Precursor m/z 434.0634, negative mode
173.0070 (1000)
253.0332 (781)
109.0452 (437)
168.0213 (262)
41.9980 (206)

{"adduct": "[M-H]-", "candidate_formulas": "C21H19ClFNO4S (-0.1 ppm), C20H11F2N7OS (-1.6 ppm), C11H20ClFN5O8P (-3.5 ppm), C14H21F3NO7PS (-5.0 ppm); 145 CHNOPSFCl formulas within 5 ppm", "formula": "C21H19ClFNO4S", "fragments": "168.0213 C8H7ClNO-; 109.0452 C7H6F-; 41.9980 CNO-", "smiles": "Cc1cc(S(=O)(=O)C(CNC(=O)Cc2ccc(Cl)cc2)c2ccco2)ccc1F", "instrument": "Orbitrap ID-X", "collision_energy": "NCE 15/20/60 merged"}
